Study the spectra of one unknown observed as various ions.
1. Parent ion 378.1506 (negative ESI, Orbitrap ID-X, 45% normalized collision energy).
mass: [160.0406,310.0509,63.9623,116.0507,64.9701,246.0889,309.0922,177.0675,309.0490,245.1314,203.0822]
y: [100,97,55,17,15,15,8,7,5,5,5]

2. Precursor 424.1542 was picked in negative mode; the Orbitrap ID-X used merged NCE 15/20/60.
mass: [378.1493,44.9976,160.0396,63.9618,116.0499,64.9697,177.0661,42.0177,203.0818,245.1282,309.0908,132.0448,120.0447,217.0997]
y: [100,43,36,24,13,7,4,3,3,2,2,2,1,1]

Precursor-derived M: 379.1579 from 378.1506 as [M-H]-, 379.1560 from 424.1542 as [M+HCOO]-.
Question: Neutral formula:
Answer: C18H25N3O4S
Question: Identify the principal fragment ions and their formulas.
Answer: from the [M-H]- precursor, 309.0922 C14H17N2O4S-, 160.0406 C9H6NO2-, 116.0507 C8H6N-, 64.9701 HO2S-, 63.9623 O2S-
Question: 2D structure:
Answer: O=C(NCC(=O)N1CCN(C2CCS(=O)(=O)CC2)CC1)c1ccccc1
